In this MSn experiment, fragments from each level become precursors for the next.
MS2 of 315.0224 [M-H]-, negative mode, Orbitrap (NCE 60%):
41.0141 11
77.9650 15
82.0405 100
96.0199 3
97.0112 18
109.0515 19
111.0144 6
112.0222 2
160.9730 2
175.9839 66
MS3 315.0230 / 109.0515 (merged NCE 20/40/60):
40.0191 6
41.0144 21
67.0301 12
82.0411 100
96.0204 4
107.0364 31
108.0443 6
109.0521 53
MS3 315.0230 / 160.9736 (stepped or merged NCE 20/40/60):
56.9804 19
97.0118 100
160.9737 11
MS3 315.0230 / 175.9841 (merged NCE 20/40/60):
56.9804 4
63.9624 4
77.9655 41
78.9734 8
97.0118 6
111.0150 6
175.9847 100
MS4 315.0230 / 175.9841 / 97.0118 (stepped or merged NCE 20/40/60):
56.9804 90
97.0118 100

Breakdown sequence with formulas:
C10H11N4O4S2-, minus C6H6O4S2 gives C4H5N4-
C10H11N4O4S2-, minus C5H6N4O2 gives C5H5O2S2-
C10H11N4O4S2-, minus C5H5N3O2 gives C5H6NO2S2-, minus HNO2S gives C5H5S-
1. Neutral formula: C10H12N4O4S2
2. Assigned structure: Cc1cc(S(=O)(=O)NCCc2ncn[nH]2)sc1C(=O)O
